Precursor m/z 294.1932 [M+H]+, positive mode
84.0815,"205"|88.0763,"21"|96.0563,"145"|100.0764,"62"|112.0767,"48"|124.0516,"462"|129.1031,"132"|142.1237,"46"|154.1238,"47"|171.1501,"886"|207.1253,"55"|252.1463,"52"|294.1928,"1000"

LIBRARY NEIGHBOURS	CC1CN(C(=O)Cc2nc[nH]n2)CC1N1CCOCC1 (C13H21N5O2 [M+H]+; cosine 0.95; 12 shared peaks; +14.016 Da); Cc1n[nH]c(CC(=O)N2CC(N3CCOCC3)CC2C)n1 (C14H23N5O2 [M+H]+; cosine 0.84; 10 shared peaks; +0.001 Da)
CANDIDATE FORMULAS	C11H24FN5O3 (-1.3 ppm), C14H23N5O2 (+2.6 ppm), C13H28ClN3O2 (-3.7 ppm), C14H31NOS2 (+4.2 ppm); 9 CHNOPSFCl formulas within 10 ppm
FORMULA	C14H23N5O2
DIAGNOSTIC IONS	100.0764 = methylene-morpholinium
SMILES	Cc1n[nH]c(CC(=O)N2CC(C)C(N3CCOCC3)C2)n1
INSTRUMENT	Bruker timsTOF Pro 2
COLLISION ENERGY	stepped 20/40/60 eV
CCS	164.7
